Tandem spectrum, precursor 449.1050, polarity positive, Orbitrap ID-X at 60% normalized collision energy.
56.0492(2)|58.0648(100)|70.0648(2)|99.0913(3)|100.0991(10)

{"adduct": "[M+H]+", "neutral_mass": "448.0972", "candidate_formulas": "C19H18F5N2O3P (+0.5 ppm), C20H21ClN4O4S (+1.2 ppm), C16H21ClN4O9 (-4.4 ppm); 178 CHNOPSFCl formulas within 5 ppm", "formula": "C20H21ClN4O4S", "smiles": "n1nc(-c2cc(S(=O)(=O)N3CCN(C)CC3)ccc2Cl)oc1-c1ccc(OC)cc1", "name": "1-{4-CHLORO-3-[5-(4-METHOXYPHENYL)-1,3,4-OXADIAZOL-2-YL]BENZENESULFONYL}-4-METHYLPIPERAZINE"}
